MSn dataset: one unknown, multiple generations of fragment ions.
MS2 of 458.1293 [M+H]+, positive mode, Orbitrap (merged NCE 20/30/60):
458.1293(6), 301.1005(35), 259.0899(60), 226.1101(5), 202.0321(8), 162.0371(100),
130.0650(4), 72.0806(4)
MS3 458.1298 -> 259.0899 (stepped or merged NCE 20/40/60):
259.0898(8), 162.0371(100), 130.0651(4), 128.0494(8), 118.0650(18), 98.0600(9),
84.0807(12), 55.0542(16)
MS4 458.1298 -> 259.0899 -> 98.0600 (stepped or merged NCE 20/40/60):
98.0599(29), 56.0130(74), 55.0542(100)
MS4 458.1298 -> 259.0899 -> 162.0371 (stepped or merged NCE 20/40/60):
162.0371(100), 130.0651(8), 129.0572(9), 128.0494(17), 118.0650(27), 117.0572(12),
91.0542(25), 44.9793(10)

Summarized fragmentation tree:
C23H25ClN3O3S+ -(C9H10ClNO2)-> C14H15N2OS+ -(C9H7NS)-> C5H8NO+
C23H25ClN3O3S+ -(C9H10ClNO2)-> C14H15N2OS+ -(C5H7NO)-> C9H8NS+
Deduce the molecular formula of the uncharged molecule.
C23H24ClN3O3S
Top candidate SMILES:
COc1ccc(Cl)cc1NC(=O)CSc1cn(CC(=O)N2CCCC2)c2ccccc12
